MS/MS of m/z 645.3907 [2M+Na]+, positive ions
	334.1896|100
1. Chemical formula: C19H25N3O
2. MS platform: Bruker timsTOF Pro 2
3. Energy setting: 40 eV
4. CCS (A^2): 270.1
